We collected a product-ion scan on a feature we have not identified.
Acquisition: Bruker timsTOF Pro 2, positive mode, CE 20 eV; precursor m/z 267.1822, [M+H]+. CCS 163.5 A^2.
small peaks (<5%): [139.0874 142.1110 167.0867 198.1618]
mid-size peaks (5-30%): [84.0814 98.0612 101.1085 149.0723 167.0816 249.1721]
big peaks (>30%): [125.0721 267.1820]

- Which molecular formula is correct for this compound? C13H22N4O2
- Structure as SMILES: C1C(N)CCCN1C(=O)COc1c(C)nn(C)c1C
- Known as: 1-(3-aminopiperidin-1-yl)-2-[(1,3,5-trimethyl-1H-pyrazol-4-yl)oxy]ethan-1-one
